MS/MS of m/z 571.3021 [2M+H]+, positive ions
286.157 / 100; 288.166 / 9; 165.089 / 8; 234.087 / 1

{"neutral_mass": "285.1477", "formula": "C16H19N3O2", "instrument": "Bruker timsTOF Pro 2", "collision_energy": "stepped 20/40/60 eV", "ccs": "227.6"}
